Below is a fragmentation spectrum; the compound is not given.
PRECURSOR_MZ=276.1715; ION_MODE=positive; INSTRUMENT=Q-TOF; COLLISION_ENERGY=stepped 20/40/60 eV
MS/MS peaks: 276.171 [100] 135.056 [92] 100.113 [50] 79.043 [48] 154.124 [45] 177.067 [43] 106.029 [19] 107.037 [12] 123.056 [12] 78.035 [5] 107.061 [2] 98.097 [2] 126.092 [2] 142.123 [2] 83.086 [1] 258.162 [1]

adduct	[M+H]+
neutral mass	275.1634
fragments	177.067 C9H9N2O2+, 154.124 C9H16NO+, 135.056 C7H7N2O+, 123.056 C6H7N2O+, 107.037 C6H5NO+, 106.029 C6H4NO+, 100.113 C6H14N+, 79.043 C5H5N+
formula	C15H21N3O2
rdbe	7
groups	amide; pyridine; pyrrolidine
smiles	CC1(C)CCN(C(=O)CCNC(=O)c2ccncc2)C1
name	N-[3-(3,3-dimethylpyrrolidin-1-yl)-3-oxopropyl]pyridine-4-carboxamide
